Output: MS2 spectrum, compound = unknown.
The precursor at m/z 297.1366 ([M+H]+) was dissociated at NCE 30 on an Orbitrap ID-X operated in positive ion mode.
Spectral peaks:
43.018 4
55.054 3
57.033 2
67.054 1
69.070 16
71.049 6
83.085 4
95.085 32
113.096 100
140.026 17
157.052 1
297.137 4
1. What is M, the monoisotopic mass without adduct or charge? 296.1292
2. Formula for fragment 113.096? C7H13O+
3. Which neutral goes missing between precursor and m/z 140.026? C8H15NO2
4. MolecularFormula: C15H21ClN2O2
5. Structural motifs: amide; pyridine; aryl chloride
6. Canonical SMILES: CCC1(C(=O)NC(C)c2ccc(Cl)cn2)CCOCC1
